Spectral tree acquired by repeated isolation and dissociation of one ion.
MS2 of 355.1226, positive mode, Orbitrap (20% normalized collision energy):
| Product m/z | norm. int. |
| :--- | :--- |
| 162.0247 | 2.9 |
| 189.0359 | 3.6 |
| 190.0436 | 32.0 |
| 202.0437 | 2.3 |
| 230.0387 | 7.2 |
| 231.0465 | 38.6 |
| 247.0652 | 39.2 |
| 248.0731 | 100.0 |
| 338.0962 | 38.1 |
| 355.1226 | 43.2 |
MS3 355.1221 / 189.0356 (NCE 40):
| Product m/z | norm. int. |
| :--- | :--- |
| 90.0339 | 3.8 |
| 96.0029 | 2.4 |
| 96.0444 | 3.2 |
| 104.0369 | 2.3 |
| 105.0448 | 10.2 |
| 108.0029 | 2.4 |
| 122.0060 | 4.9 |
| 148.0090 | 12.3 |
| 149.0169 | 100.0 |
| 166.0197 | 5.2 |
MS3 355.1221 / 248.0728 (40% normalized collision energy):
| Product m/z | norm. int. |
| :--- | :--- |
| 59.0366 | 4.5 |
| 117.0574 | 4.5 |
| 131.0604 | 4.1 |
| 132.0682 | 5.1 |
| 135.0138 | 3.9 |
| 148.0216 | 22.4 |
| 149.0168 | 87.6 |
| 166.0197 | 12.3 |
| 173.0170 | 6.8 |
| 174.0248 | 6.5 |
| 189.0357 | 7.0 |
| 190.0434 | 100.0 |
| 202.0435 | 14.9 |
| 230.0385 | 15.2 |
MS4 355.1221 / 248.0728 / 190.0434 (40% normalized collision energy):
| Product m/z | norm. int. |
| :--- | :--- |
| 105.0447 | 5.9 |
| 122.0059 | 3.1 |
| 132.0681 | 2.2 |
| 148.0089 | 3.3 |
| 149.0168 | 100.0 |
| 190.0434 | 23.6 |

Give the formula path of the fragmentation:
C18H19N4O2S+, minus C9H12NO2 gives C9H7N3S+
What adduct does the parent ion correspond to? [M+H]+. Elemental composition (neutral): C18H18N4O2S. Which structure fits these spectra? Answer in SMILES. Cc1ccccc1OCc1nnc(SCC(N)=O)n1-c1ccccc1. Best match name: A2ti-2.
